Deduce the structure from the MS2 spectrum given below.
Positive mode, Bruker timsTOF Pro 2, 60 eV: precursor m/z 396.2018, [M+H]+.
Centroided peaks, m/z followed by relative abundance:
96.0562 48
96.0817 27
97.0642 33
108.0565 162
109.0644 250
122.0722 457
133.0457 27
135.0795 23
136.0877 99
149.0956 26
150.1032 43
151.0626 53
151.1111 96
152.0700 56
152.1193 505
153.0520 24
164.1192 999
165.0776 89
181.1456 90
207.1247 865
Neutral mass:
395.1933
Elemental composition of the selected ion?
C19H25F3N5O+
Formula:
C19H24F3N5O
Any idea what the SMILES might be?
CC(NC(=O)NCCc1nnc2n1CCCCC2)c1ccc(C(F)(F)F)cc1
